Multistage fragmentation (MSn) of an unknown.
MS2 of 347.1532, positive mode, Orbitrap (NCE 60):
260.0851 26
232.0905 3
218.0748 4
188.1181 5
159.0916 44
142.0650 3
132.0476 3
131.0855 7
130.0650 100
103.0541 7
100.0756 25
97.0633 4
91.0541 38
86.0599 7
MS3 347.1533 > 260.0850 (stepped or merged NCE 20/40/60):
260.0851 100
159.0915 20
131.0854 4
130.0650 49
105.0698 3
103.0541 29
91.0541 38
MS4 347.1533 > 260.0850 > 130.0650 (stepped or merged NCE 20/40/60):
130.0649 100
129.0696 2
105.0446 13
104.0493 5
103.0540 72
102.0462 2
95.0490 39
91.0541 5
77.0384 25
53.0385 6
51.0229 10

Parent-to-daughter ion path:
C17H23N4O2S+ -(C4H9NO)-> C13H14N3OS+
1. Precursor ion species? [M+H]+
2. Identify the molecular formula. C17H22N4O2S
3. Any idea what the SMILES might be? Cn1c(CCc2ccccc2)nnc1SCC(=O)N1CCOCC1
